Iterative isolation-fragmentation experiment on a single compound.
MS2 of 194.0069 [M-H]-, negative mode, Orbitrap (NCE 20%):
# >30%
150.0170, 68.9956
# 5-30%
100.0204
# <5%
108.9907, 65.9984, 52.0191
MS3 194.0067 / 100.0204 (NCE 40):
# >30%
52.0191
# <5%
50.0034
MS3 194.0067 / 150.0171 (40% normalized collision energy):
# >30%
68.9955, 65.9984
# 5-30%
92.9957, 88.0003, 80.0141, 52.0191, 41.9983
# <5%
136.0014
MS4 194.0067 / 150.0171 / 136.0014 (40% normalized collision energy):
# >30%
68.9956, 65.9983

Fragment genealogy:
C6H3F3NO3-, minus CO2 gives C5H3F3NO-, minus CH2 gives C4HF3NO-
What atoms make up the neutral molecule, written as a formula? C6H4F3NO3. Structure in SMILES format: c1(C(=O)O)c(C)noc1C(F)(F)F.
